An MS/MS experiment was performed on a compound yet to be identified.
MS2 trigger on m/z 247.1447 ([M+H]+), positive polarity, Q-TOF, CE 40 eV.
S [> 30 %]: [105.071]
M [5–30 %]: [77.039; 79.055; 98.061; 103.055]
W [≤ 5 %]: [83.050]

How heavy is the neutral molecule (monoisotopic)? 246.1368. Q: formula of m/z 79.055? C6H7+. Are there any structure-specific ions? 77.039 = phenyl. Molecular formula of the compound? C14H18N2O2. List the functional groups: imide; urea; benzene ring. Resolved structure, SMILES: Cc1cccc(CN2C(=O)NC(C)C(C)C2=O)c1.
